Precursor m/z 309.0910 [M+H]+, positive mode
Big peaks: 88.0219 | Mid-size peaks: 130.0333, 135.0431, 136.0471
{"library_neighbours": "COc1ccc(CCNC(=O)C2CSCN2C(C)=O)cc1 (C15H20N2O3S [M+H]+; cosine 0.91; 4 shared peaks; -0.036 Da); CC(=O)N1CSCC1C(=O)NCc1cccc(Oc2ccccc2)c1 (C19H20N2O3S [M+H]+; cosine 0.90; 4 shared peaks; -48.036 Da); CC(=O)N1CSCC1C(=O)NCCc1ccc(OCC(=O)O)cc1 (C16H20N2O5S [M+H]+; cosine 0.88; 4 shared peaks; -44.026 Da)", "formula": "C14H16N2O4S", "fragments": "135.0431 C8H7O2+; 130.0333 C5H8NOS+; 88.0219 C3H6NS+", "smiles": "CC(=O)N1CSCC1C(=O)NCc1ccc(C(=O)O)cc1", "instrument": "Bruker timsTOF Pro 2", "collision_energy": "40 eV", "ccs": "173.3"}
